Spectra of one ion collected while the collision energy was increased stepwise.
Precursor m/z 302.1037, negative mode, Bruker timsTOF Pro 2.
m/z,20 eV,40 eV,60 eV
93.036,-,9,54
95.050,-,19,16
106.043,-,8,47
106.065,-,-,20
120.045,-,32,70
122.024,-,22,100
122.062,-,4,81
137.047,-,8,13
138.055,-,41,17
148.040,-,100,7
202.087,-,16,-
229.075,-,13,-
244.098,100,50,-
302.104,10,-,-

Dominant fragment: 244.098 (C14H14NO3-) at low energy, 122.024 (C6H4NO2-) at high energy.
{"adduct": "[M-H]-", "fragments": "244.098 C14H14NO3-; 229.075 C13H11NO3-; 202.087 C12H12NO2-; 148.040 C8H6NO2-; 138.055 C7H8NO2-; 122.062 C7H8NO-; 122.024 C6H4NO2-; 120.045 C7H6NO-", "formula": "C16H17NO5", "smiles": "c1(C)oc(C)cc1C(=O)NCc1cccc(OCC(=O)O)c1"}
